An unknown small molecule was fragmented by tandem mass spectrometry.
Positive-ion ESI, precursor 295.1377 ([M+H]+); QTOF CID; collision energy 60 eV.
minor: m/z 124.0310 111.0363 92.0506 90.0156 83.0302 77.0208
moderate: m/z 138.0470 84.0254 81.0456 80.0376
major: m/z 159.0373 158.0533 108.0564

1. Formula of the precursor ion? C14H17F2N4O+
2. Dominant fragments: 159.0373 C6H5F2N2O+, 158.0533 C6H6F2N3+
3. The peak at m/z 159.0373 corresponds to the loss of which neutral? C8H12N2
4. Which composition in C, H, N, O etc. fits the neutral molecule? C14H16F2N4O
5. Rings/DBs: 8
6. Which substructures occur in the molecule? amide, pyridine, pyrazole
7. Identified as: 5-(difluoromethyl)-N-ethyl-1-methyl-N-(3-methylpyridin-2-yl)-1H-pyrazole-3-carboxamide
8. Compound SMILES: c1ccc(C)c(N(CC)C(=O)c2cc(C(F)F)n(C)n2)n1
